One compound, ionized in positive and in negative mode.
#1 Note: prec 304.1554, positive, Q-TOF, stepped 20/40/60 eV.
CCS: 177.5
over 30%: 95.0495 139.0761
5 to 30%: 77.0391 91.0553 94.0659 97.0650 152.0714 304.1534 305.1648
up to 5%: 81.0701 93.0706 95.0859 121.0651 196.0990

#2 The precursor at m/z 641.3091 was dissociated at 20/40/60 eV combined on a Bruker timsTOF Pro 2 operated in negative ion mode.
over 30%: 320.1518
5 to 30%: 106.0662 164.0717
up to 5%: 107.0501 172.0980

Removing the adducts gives 321.1587 from 304.1554 as [M+H-H2O]+, 321.1582 from 641.3091 as [2M-H]-.
Provide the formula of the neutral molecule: C17H23NO5. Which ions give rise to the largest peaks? from the [2M-H]- precursor, 320.1518 C17H22NO5-, 164.0717 C9H10NO2-, 106.0662 C7H8N-. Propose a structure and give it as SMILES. Cc1ccccc1OCC(=O)NCC(C(=O)O)C1CCOCC1.
